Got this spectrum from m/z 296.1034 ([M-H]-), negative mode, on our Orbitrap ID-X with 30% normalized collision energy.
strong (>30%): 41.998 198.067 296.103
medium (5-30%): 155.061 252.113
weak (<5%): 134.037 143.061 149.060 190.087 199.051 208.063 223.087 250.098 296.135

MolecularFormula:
C16H15N3O3
Interpreted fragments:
198.067 C11H8N3O-; 155.061 C10H7N2-; 41.998 CNO-
Proposed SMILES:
N(CC1(C(=O)O)CC1)C(=O)c1ccc(-c2ccccn2)nc1
